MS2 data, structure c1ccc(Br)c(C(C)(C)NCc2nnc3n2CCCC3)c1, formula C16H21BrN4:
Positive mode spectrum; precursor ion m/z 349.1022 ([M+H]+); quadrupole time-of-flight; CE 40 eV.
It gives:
- ABUNDANT [>30%]: 124.088 [C6H10N3+]; 136.088 [C7H10N3+]; 153.114 [C7H13N4+]; 168.966
